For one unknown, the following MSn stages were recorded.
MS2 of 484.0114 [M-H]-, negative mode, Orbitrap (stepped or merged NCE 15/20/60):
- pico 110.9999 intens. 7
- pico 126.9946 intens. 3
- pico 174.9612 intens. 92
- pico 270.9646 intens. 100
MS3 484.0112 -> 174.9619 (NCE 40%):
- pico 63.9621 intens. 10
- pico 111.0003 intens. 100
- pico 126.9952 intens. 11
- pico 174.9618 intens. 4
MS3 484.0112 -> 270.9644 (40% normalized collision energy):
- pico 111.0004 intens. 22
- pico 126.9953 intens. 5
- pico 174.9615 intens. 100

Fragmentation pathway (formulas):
C20H19ClNO5S3- -(C14H15NO3S2)-> C6H4ClO2S-
C20H19ClNO5S3- -(C9H11NO3S)-> C11H8ClO2S2-
Formula: C20H20ClNO5S3
Smiles: CCOc1ccc(S(=O)(=O)NCC(c2cccs2)S(=O)(=O)c2ccc(Cl)cc2)cc1
